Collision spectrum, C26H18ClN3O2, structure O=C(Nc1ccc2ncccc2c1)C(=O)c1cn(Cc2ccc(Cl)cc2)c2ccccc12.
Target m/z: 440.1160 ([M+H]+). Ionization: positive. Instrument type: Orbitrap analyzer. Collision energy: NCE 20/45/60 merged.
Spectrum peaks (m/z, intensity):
171.0554|1000 / 125.0151|246 / 440.1165|123 / 145.0760|60 / 144.0682|28 / 268.0531|23
